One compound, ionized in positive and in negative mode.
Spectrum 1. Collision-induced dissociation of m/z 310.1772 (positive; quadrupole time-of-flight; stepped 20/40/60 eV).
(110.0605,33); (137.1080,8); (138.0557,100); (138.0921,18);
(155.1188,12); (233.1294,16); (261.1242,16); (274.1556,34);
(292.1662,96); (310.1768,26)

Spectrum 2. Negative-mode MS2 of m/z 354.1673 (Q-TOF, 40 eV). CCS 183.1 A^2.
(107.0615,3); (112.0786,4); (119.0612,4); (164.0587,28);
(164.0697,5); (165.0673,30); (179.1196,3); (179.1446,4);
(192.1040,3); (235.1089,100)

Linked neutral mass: 309.1699 from 310.1772 as [M+H]+, 309.1691 from 354.1673 as [M+HCOO]-
formula	C15H23N3O4
fragments	from the [M+HCOO]- precursor, 235.1089 C12H15N2O3-; 165.0673 C8H9N2O2-; 164.0697 C9H10NO2-; 119.0612 C7H7N2-; 112.0786 C6H10NO-
smiles	C(=O)(CC1(O)CCCN(C(=O)c2coc(CCC)n2)C1)NC
